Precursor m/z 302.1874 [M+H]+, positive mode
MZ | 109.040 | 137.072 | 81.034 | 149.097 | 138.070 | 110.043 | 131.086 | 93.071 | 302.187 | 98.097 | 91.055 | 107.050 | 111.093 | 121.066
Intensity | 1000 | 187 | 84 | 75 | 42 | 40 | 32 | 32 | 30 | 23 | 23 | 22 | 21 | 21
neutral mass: 301.1790
candidate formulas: C9H25ClFN7O (+2.7 ppm), C17H23N3O2 (+3.6 ppm), C11H25F2N3O4 (-3.9 ppm), C14H27ClF3N (+5.7 ppm), C10H20FN9O (+8.8 ppm); 17 CHNOPSFCl formulas within 10 ppm
formula: C17H23N3O2
fragments: 149.097 C10H13O+, 137.072 C7H9N2O+, 131.086 C10H11+, 109.040 C5H5N2O+, 93.071 C7H9+, 81.034 C5H5O+
rdbe: 8
groups: amide; piperidine; furan; pyrazole
smiles: CCn1nc(C)cc1C(=O)N1CCC(C)CC1c1ccco1
instrument: Bruker timsTOF Pro 2
collision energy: 40 eV
